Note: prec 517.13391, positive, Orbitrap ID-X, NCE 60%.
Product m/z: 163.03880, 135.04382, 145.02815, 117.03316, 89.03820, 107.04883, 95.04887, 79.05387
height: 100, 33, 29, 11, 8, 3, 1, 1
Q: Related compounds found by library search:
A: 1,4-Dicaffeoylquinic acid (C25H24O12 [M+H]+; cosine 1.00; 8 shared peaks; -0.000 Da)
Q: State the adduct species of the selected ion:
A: [M+H]+
Q: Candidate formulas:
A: C25H24O12 (-0.3 ppm), C24H19F3N4O6 (+1.9 ppm), C22H25FO13 (-2.5 ppm); 289 CHNOPSFCl formulas within 5 ppm
Q: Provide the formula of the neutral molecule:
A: C25H24O12
Q: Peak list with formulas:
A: 163.03880 C9H7O3+; 145.02815 C9H5O2+; 135.04382 C8H7O2+; 117.03316 C8H5O+; 107.04883 C7H7O+; 89.03820 C7H5+
Q: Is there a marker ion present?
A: 163.03880 = caffeoyl acylium
Q: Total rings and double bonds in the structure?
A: 14
Q: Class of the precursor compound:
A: Organic oxygen compounds > Organooxygen compounds > Alcohols and polyols
Q: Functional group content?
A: carboxylic acid, ester, phenol, alcohol, benzene ring
Q: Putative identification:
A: Dicaffeoylquinic acid
Q: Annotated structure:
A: O=C(C=Cc1ccc(O)c(O)c1)OC1CC(O)(C(=O)O)CC(OC(=O)C=Cc2ccc(O)c(O)c2)C1O
